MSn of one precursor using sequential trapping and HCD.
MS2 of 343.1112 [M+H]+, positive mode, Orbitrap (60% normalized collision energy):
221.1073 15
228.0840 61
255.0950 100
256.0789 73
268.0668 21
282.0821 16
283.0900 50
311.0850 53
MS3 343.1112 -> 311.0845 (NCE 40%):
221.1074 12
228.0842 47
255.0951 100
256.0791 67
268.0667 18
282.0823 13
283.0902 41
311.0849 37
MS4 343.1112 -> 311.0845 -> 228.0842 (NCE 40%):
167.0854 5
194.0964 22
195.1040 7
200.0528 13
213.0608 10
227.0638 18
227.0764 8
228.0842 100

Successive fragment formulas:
C18H19N2O3S+ -(CH4O)-> C17H15N2O2S+
FORMULA: C18H18N2O3S
SMILES: COC(=O)c1sc2nc3c(c(-c4ccc(C)o4)c2c1N)CCCC3
